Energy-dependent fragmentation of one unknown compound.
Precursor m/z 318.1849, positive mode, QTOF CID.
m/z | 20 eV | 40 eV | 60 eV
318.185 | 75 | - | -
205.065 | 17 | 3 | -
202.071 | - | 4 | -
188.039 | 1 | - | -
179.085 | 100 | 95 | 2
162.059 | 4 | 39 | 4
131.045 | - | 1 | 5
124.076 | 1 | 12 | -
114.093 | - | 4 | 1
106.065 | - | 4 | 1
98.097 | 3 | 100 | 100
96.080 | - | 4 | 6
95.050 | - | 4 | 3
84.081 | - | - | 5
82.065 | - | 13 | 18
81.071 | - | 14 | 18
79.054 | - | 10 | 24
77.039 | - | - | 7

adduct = [M+H]+
fragments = 205.065 C7H13N2O3S+, 162.059 C6H12NO2S+, 124.076 C7H10NO+, 98.097 C6H12N+, 82.065 C5H8N+, 81.071 C6H9+, 79.054 C6H7+
formula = C14H27N3O3S
smiles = CC1CCC(CNC(=O)N2CCC(CS(N)(=O)=O)CC2)C1
name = N-[(3-methylcyclopentyl)methyl]-4-(sulfamoylmethyl)piperidine-1-carboxamide
